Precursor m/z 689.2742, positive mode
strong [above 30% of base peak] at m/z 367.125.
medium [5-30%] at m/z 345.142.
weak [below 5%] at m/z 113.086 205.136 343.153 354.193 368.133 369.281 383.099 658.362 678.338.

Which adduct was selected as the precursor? [2M+H]+. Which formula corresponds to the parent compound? C16H19F3N2O3. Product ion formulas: 345.142 C16H20F3N2O3+. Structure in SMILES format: N(C(=O)NC(C)c1ccc(OC(F)(F)F)cc1)C1C=CC(CO)C1. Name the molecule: 3-[(1S,4R)-4-(hydroxymethyl)cyclopent-2-en-1-yl]-1-[(1S)-1-[4-(trifluoromethoxy)phenyl]ethyl]urea. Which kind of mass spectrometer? Bruker timsTOF Pro 2. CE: 20 eV. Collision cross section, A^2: 248.8.
